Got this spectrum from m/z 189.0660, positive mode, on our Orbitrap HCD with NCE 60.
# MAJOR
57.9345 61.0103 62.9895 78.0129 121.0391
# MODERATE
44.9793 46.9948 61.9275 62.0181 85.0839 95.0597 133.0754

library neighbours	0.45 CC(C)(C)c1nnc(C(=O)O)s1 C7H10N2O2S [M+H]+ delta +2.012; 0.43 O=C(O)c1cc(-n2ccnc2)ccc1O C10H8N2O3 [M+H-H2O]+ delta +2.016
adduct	[M+H-H2O]+
formula	C10H10N2O3
smiles	C1C(C(=O)O)C1C(=O)Nc1ccncc1
